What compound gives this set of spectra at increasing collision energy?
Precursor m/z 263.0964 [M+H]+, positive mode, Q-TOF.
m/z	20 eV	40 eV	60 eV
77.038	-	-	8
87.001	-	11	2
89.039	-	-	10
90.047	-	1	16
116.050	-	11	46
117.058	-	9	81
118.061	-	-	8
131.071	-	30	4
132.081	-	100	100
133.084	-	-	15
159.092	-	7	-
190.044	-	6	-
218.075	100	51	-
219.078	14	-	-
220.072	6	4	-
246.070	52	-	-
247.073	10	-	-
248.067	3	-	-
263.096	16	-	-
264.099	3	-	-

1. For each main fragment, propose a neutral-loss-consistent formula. 246.070 C12H12N3OS+, 218.075 C11H12N3S+, 90.047 C7H6+
2. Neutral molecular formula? C12H14N4OS
3. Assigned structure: c1cc(-c2nnc(SCC(N)=O)[nH]2)ccc1CC
